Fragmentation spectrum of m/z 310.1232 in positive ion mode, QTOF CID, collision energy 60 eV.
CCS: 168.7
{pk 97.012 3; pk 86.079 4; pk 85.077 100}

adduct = [M+H]+
candidate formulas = C19H16FNO2 (-1.9 ppm), C12H13F2N7O (+3.1 ppm), C8H18F3N3O6 (+3.7 ppm), C14H19N3O3S (+3.9 ppm), C9H19F4N3O2S (+8.1 ppm); 39 CHNOPSFCl formulas within 10 ppm
formula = C14H19N3O3S
smiles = O=C1CNCCN1CC(=O)N1CCOC(c2cccs2)C1
